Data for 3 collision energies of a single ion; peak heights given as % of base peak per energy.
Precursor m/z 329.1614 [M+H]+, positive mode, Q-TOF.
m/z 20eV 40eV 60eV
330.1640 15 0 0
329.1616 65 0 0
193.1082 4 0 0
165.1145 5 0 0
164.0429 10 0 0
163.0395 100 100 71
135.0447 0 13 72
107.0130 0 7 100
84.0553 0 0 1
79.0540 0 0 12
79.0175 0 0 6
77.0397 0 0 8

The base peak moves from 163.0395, C9H7O3+, at the lowest energy to 107.0130, C6H3O2+, at the highest.
{"fragments": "163.0395 C9H7O3+, 135.0447 C8H7O2+, 107.0130 C6H3O2+, 79.0540 C6H7+", "formula": "C17H20N4O3", "smiles": "Cn1cnnc1C1CCN(C(=O)c2ccc3c(c2)OCCO3)CC1"}
